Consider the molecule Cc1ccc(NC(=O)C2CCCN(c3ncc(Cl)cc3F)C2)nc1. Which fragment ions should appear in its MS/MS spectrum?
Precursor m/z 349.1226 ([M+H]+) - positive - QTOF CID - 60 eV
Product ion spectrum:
mz,intensity
185.029,100
159.013,75
129.986,52
213.060,32
171.013,29
156.997,22
92.050,20
109.077,17
Ion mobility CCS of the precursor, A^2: 179.1
